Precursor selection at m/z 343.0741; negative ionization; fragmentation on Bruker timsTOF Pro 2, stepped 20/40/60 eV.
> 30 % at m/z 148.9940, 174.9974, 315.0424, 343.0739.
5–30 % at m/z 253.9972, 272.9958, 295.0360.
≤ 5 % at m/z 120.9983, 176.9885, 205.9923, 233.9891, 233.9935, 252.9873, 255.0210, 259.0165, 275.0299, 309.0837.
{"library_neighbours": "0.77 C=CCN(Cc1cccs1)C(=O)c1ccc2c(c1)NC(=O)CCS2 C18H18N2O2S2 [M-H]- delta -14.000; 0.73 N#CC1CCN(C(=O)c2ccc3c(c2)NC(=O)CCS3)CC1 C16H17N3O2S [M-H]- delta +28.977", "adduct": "[M-H]-", "formula": "C15H15F3N2O2S", "smiles": "C=CCN(CC(F)(F)F)C(=O)c1ccc2c(c1)NC(=O)CCS2"}
